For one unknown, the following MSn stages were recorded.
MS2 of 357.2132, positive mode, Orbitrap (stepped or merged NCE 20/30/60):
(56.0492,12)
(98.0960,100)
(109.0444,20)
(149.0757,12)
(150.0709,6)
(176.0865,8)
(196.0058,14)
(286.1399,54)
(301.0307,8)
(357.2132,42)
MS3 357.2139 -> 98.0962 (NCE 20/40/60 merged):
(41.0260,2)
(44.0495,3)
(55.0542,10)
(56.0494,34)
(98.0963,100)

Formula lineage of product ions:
C22H27F2N2+ -(C16H15F2N)-> C6H12N+
Q: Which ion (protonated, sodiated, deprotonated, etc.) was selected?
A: [M+H]+
Q: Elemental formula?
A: C22H26F2N2
Q: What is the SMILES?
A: c1(F)ccc(C2CCCN(CCN3CCCC3)c3cc(F)ccc32)cc1
